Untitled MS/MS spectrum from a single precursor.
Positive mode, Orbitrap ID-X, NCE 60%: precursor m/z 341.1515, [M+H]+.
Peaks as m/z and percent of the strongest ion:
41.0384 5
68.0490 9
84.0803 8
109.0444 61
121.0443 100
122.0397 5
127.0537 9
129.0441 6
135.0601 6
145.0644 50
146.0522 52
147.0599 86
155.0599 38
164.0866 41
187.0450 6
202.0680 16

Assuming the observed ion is [M+H]+, M is 341.1515 - 1.0073 = 340.1442 Da.
29 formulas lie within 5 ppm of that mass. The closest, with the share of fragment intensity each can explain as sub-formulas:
C17H25FN2S2 -0.3 ppm, 82%
C17H17FN6O -1.7 ppm, 96%
C16H21FN2O5 +2.3 ppm, 88%
The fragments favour C17H17FN6O (-1.7 ppm; RDBE 12).
Main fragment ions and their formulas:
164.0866 C10H11FN+, loss of C7H7N5O
122.0397 C7H5FN+, loss of C10H13N5O
121.0443 C8H6F+, loss of C9H12N6O
109.0444 C7H6F+, loss of C10H12N6O; fluorobenzyl
68.0490 C4H6N+, loss of C13H12FN5O
41.0384 C3H5+, loss of C14H13FN6O
Parts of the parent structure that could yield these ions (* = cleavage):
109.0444 *C(*)c1ccc(F)cc1
The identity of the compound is Cn1cc(-c2cn(C(C(=O)NC3CC3)c3ccc(F)cc3)nn2)cn1, formula C17H17FN6O.
